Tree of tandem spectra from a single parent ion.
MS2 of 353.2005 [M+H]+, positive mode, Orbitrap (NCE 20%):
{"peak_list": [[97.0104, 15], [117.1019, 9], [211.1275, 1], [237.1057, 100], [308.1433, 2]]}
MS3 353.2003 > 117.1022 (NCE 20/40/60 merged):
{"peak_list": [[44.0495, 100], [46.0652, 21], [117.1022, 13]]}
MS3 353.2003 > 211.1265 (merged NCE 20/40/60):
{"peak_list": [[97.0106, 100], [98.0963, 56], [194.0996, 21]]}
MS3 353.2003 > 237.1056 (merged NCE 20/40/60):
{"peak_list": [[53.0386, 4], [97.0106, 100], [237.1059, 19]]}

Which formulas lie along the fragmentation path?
C17H29N4O2S+ -(C12H16N2OS)-> C5H13N2O+
C17H29N4O2S+ -(C6H10N2O2)-> C11H19N2S+
C17H29N4O2S+ -(C5H12N2O)-> C12H17N2OS+
Q: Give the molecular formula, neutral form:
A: C17H28N4O2S
Q: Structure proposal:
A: CC(NC(=O)NCC1CCN(Cc2cccs2)CC1)C(=O)N(C)C
